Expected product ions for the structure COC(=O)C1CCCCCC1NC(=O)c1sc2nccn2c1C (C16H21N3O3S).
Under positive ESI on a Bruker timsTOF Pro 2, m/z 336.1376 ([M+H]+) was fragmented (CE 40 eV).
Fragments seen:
139.033 100
165.013 72
208.018 66
336.138 46
137.018 31
182.039 21
95.087 8
304.112 6
183.023 5
123.081 3
99.002 2
93.046 2
CCS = 183.7
